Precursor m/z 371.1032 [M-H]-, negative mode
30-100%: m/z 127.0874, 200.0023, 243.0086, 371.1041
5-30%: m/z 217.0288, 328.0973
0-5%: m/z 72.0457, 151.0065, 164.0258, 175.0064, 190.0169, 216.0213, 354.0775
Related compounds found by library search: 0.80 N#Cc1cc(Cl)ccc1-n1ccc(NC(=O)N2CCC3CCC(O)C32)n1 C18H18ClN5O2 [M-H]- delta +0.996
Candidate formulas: C17H17ClN6O2 (+0.9 ppm), C8H18F5N6O3P (+1.8 ppm), C15H21N2O7P (+4.9 ppm); 130 CHNOPSFCl formulas within 10 ppm
Composition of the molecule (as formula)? C17H17ClN6O2
Which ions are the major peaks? 328.0973 C16H15ClN5O-; 243.0086 C11H4ClN4O-; 217.0288 C10H6ClN4-; 200.0023 C10H3ClN3-; 164.0258 C10H2N3-; 127.0874 C6H11N2O-
How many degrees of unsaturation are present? 12
Elucidated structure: c1cn(-c2ccc(Cl)cc2C#N)nc1NC(=O)N(C)C1CC(C(N)=O)C1
Which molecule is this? (1s,3s)-3-({[1-(4-chloro-2-cyanophenyl)-1H-pyrazol-3-yl]carbamoyl}(methyl)amino)cyclobutane-1-carboxamide
Which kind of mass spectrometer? Bruker timsTOF Pro 2
CE: stepped 20/40/60 eV
CCS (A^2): 191.1
